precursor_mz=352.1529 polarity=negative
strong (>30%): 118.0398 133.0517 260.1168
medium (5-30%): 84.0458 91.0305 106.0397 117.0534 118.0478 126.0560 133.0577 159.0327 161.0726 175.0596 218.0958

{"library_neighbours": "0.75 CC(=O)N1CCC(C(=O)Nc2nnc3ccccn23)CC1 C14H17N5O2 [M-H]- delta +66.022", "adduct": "[M-H]-", "candidate_formulas": "C17H19N7O2 (+0.4 ppm), C16H32ClNOS2 (-3.4 ppm), C12H25FN5O4P (-7.5 ppm); 51 CHNOPSFCl formulas within 10 ppm", "formula": "C17H19N7O2", "fragments": "260.1168 C12H14N5O2-, 159.0327 C7H3N4O-, 133.0517 C6H5N4-, 126.0560 C6H8NO2-, 118.0398 C6H4N3-, 106.0397 C5H4N3-, 91.0305 C5H3N2-, 84.0458 C4H6NO-", "smiles": "n1ccc(C2C(C(=O)Nc3nnc4ccccn34)CCC(=O)N2C)n1C", "instrument": "Bruker timsTOF Pro 2", "collision_energy": "60 eV", "ccs": "184.6"}
